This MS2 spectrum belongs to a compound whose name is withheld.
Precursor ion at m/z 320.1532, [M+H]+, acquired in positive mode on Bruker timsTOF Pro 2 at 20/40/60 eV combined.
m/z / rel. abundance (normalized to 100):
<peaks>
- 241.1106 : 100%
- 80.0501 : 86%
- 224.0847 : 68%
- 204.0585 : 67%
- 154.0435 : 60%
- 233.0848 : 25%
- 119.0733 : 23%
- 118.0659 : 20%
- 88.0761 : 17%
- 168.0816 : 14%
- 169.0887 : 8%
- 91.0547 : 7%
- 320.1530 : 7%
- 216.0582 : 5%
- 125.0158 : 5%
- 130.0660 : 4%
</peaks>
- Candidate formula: C17H22ClN3O
- Connectivity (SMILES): Clc1ccccc1C(CNCc1cc[nH]c1)N1CCOCC1
